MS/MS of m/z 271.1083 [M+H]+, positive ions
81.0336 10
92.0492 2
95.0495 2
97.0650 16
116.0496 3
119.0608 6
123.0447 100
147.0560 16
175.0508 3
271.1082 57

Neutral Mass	270.1004
Candidate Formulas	C10H17F3N2OS (-1.3 ppm), C15H14N2O3 (+2.2 ppm), C10H15ClN6O (+5.3 ppm), C7H19ClN6OS (-7.2 ppm), C15H14F4 (-7.9 ppm); 28 CHNOPSFCl formulas within 10 ppm
Formula	C15H14N2O3
Fragments	147.0560 C8H7N2O+; 123.0447 C7H7O2+; 119.0608 C7H7N2+; 97.0650 C6H9O+; 81.0336 C5H5O+
Groups	amide; lactam; benzene ring; furan
Smiles	Cc1cc(C(=O)Nc2ccc3c(c2)CC(=O)N3)c(C)o1
Name	2,5-dimethyl-N-(2-oxo-2,3-dihydro-1H-indol-5-yl)furan-3-carboxamide
Instrument	Bruker timsTOF Pro 2
Collision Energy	20/40/60 eV combined
Ccs	166.7
